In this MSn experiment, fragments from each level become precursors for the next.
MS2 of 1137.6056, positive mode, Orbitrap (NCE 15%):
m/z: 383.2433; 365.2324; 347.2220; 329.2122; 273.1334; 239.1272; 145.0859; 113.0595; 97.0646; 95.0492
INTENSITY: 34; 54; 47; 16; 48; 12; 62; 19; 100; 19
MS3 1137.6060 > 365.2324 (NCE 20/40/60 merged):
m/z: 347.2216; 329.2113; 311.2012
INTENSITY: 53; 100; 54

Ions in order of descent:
C55H93O24+ -(C34H60O19)-> C21H33O5+
1. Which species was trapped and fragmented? [M+H]+
2. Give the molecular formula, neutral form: C55H92O24
3. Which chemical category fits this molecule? Steroidal glycosides
4. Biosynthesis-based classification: Terpenoids / Steroids / Pregnane steroids
5. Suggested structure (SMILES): COC1CC(OC2CCC3(C)C(=CCC4(O)C3C(O)C(O)C3(C)C(C(C)O)CCC43O)C2)OC(C)C1OC1CC(OC)C(OC2CC(OC)C(OC3OC(C)C(OC4OC(CO)C(O)C(O)C4O)C(OC)C3O)C(C)O2)C(C)O1
6. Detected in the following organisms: Hoya carnosa
